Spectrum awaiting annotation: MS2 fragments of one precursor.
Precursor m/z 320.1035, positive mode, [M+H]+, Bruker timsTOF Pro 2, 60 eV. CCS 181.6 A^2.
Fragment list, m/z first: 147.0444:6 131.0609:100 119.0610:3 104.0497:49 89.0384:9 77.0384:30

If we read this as [M+H]+, the neutral should be 320.1035 - 1.0073 = 319.0962 Da.
Candidates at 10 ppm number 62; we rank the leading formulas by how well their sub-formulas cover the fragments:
C11H13N9OS -0.5 ppm, 100%
C18H13N3O3 +1.7 ppm, 100%
C15H14FN3O4 -1.9 ppm, 100%
Result: C18H13N3O3 (+1.7 ppm, RDBE 14). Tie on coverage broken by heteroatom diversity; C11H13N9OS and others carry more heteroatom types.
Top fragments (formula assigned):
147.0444 C9H7O2+, loss of C9H7N3O
131.0609 C8H7N2+, loss of C10H7NO3
77.0384 C6H5+, loss of C12H9N3O3; phenyl
Compound: c1ccc2oc(C(=O)NCc3nc4ccccc4[nH]3)cc(=O)c2c1; Formula: C18H13N3O3
